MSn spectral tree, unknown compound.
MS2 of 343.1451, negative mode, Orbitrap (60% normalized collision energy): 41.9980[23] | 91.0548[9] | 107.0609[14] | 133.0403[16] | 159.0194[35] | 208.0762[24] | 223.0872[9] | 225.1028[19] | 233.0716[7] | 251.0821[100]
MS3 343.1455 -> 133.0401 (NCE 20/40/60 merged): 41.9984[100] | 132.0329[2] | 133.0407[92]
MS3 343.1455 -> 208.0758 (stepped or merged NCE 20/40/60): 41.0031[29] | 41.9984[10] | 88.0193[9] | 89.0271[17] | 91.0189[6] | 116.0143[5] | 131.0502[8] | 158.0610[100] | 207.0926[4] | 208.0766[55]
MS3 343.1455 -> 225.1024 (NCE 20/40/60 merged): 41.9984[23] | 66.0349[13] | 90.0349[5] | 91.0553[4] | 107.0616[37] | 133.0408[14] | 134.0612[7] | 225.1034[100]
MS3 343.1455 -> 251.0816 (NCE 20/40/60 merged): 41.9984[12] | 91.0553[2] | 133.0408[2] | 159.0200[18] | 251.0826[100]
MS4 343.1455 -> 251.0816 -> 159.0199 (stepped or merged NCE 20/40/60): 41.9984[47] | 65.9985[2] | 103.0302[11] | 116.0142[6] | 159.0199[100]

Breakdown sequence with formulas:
C22H19N2O2- -(C15H14O)-> C7H5N2O-
C22H19N2O2- -(C8H9NO)-> C14H10NO-
C22H19N2O2- -(C8H6O)-> C14H13N2O-
C22H19N2O2- -(C7H8)-> C15H11N2O2- -(C7H8)-> C8H3N2O2-
Adduct	[M-H]-
Formula	C22H20N2O2
Smiles	Cc1ccc(C(=O)Nc2cccc(NC(=O)c3ccc(C)cc3)c2)cc1
